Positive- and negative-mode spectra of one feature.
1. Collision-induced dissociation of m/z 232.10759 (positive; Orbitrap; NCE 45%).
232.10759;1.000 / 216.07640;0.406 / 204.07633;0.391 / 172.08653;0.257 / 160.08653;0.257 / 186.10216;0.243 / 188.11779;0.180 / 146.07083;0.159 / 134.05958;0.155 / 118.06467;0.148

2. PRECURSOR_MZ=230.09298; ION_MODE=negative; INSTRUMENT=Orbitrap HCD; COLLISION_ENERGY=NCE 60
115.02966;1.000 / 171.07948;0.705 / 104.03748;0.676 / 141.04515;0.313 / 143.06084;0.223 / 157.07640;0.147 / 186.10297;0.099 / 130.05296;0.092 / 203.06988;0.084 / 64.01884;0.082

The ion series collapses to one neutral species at 231.1003 from 232.10759 as [M+H]+; 231.1003 from 230.09298 as [M-H]-.
Determine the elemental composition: C12H13N3O2
What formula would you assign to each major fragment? from the [M-H]- precursor, 186.10297 C11H12N3-; 171.07948 C10H9N3-; 157.07640 C10H9N2-; 143.06084 C9H7N2-; 141.04515 C9H5N2-
Connectivity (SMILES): Cc1nn(C)c2nc(C3CC3)cc(C(=O)O)c12
Compound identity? 6-cyclopropyl-1,3-dimethyl-1H-pyrazolo[3,4-b]pyridine-4-carboxylic acid
